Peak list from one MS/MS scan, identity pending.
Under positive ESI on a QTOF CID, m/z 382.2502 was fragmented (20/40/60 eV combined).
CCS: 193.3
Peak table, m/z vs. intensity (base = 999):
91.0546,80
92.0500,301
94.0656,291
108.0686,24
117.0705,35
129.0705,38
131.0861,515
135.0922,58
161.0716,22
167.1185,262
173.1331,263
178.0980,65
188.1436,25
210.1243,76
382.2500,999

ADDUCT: [M+H]+
FORMULA: C23H31N3O2
SMILES: COCCN(Cc1cccnc1)C(=O)NC1CCCc2ccc(C(C)C)cc21
